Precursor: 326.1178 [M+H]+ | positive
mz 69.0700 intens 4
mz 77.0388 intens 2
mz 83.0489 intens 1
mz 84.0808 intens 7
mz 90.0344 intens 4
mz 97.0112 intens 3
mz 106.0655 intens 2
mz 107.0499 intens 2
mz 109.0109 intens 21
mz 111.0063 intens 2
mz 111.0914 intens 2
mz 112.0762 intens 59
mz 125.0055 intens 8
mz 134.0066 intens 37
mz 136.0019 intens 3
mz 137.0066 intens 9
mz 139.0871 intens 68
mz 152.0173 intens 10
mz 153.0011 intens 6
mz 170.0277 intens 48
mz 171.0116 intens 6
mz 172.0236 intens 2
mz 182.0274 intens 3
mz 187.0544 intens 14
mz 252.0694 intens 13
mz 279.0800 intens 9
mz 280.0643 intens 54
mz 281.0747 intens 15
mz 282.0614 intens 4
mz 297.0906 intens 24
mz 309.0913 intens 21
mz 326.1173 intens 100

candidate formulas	C14H19N3O4S (+2.8 ppm), C19H16FNO3 (-2.8 ppm), C10H19N3O9 (-4.9 ppm), C8H19ClF3N5O3 (-7.2 ppm); 56 CHNOPSFCl formulas within 10 ppm
formula	C14H19N3O4S
smiles	CC1(C(=O)NCc2ccccc2S(N)(=O)=O)CCC(=O)NC1
instrument	Bruker timsTOF Pro 2
collision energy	20/40/60 eV combined
ccs	164.0
